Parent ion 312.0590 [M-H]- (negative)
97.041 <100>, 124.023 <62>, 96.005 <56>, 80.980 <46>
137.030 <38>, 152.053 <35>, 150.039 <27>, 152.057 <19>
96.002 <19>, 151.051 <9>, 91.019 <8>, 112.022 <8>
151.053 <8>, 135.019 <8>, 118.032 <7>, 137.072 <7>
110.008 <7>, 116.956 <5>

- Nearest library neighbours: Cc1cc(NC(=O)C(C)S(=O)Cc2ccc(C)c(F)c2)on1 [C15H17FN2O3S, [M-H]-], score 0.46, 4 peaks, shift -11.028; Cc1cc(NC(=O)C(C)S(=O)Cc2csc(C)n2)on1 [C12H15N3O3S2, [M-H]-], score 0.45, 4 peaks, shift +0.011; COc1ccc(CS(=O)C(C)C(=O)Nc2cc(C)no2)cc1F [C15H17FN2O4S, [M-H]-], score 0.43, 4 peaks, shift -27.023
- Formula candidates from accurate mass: C11H15N5O2S2 (-1.4 ppm), C13H16ClN3O2S (+3.5 ppm), C15H17Cl2NO2 (+8.4 ppm); 66 CHNOPSFCl formulas within 10 ppm
- Composition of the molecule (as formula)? C13H16ClN3O2S
- Which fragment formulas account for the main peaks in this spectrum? 124.023 C6H6NS-, 97.041 C4H5N2O-, 96.005 C5H4S-
- What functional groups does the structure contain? amide; tertiary amine; thiophene; aryl chloride
- 2D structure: CN(Cc1ccc(Cl)s1)C(C)C(=O)Nc1cc(C)no1
- Instrument: Bruker timsTOF Pro 2
- Collision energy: 40 eV
- Collision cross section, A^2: 176.1
